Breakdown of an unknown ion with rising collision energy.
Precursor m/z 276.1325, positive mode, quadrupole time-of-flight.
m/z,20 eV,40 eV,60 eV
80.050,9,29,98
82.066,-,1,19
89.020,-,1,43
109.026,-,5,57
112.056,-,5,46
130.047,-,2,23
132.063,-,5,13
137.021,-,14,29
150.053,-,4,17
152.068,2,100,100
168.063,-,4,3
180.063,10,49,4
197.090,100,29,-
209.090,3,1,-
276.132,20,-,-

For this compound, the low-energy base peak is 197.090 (C7H12F3N2O+) and the high-energy base peak is 152.068 (C6H9F3N+).
State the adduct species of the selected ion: [M+H]+. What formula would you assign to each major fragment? 197.090 C7H12F3N2O+, 180.063 C7H9F3NO+, 152.068 C6H9F3N+, 150.053 C6H7F3N+, 137.021 C5H4F3O+, 132.063 C6H8F2N+, 112.056 C6H7FN+, 109.026 C4H4F3+. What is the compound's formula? C12H16F3N3O. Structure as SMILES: [nH]1cccc1CNC(=O)C1CN(C)CC1C(F)(F)F.
